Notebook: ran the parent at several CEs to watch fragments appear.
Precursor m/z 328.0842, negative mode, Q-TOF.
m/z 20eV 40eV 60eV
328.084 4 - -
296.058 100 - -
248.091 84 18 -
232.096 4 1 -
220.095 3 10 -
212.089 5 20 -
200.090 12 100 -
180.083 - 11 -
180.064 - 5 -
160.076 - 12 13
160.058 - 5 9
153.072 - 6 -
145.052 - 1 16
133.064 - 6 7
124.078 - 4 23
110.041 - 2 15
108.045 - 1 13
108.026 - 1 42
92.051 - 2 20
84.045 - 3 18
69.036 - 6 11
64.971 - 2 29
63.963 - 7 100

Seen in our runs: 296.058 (C11H13F3NO3S-) tops the low-energy scan, 63.963 (O2S-) tops the high-energy scan.
{"adduct": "[M-H]-", "fragments": "296.058 C11H13F3NO3S-, 110.041 C6H5FN-, 69.036 C4H5O-, 64.971 HO2S-, 63.963 O2S-", "formula": "C12H18F3NO4S", "smiles": "FC(F)(F)C1CC(CNS(=O)(=O)CC2(C(=O)OC)CC2)C1"}
